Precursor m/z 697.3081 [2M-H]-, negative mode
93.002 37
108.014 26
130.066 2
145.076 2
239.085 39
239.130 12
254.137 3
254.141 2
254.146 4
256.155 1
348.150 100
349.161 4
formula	C16H23N5O2S
fragments	348.150 C16H22N5O2S-, 239.085 C11H15N2O2S-, 108.014 C2H6NO2S-, 93.002 C2H5O2S-
rdbe	8
groups	aniline nitrogen, sulfonamide, benzene ring
smiles	c1ccc2c(c1NCc1n[nH]c(CC)n1)CCN(S(=O)(=O)CC)C2
instrument	Bruker timsTOF Pro 2
collision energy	60 eV
ccs	248.9
